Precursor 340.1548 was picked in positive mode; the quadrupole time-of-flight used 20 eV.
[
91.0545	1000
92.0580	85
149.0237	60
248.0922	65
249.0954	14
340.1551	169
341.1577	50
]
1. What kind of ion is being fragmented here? [M+H]+
2. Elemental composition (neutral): C20H21NO4
3. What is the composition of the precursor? C20H22NO4+
4. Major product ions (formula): 248.0922 C13H14NO4+; 149.0237 C8H5O3+; 91.0545 C7H7+
5. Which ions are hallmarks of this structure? 91.0545 = benzyl/tropylium
6. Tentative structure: O=C(O)c1ccc(C(=O)N2CCC(COCc3ccccc3)C2)cc1
